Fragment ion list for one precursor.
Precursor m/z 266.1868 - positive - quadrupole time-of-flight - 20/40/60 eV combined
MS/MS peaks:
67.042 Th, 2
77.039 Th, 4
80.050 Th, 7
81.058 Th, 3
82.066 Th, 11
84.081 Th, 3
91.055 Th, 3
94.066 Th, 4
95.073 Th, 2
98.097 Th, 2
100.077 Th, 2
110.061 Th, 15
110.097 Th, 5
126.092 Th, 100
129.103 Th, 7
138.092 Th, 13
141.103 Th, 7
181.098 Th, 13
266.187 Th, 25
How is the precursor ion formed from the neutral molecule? [M+H]+
Seeing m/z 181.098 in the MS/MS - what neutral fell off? C5H11N
Give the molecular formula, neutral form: C14H23N3O2
What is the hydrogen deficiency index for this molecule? 5
Output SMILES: CCc1noc(CC)c1CNC(=O)NC1CC(C)C1
